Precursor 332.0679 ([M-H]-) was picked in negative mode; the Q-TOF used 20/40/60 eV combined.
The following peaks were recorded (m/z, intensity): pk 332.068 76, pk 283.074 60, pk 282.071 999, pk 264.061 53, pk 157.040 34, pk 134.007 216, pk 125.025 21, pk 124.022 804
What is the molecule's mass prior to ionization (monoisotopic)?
333.0747
Give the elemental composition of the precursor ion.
C16H12F2N3OS-
Annotated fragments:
282.071 C15H12N3OS-; 134.007 C7H4NS-; 124.022 C6H6NS-
Peak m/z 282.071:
C15H12N3OS-
Q: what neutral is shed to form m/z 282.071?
CF2
Suggest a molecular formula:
C16H13F2N3OS
In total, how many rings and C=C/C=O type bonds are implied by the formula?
11
Detected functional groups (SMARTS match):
amide, aniline nitrogen, nitrile, thioether, benzene ring
What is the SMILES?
N#Cc1cccc(NCC(=O)Nc2ccccc2SC(F)F)c1
Record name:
2-[(3-cyanophenyl)amino]-N-{2-[(difluoromethyl)sulfanyl]phenyl}acetamide
